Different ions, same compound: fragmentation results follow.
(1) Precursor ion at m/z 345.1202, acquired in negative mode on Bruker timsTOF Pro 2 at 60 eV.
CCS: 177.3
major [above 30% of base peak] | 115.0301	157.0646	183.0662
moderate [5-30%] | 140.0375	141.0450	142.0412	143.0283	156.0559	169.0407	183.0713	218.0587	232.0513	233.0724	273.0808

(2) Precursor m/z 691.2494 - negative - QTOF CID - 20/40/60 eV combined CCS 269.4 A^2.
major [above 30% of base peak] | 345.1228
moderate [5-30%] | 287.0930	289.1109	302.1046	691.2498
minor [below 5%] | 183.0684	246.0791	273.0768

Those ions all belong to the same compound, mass 346.1275 from 345.1202 as [M-H]-, 346.1283 from 691.2494 as [2M-H]-.
1. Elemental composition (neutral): C17H14N8O
2. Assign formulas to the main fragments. from the [2M-H]- precursor, 345.1228 C17H13N8O-
3. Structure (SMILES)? Cc1nc(-c2cccc(C(=O)Nc3cccc(-c4nnn[nH]4)c3)c2)n[nH]1
4. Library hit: 3-(5-methyl-1H-1,2,4-triazol-3-yl)-N-[3-(1H-1,2,3,4-tetrazol-5-yl)phenyl]benzamide
